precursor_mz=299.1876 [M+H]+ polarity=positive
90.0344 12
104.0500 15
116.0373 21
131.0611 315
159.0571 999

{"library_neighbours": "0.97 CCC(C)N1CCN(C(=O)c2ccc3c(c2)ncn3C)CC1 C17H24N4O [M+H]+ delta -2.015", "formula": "C17H22N4O", "precursor_ion": "C17H23N4O+", "fragments": "159.0571 C9H7N2O+, 131.0611 C8H7N2+", "rdbe": "9", "groups": "amide; tertiary amine; benzene ring; piperidine; piperazine; imidazole", "smiles": "Cn1cnc2cc(C(=O)N3CCN4CCCCC4C3)ccc21", "instrument": "Bruker timsTOF Pro 2", "collision_energy": "40 eV", "ccs": "177.5"}
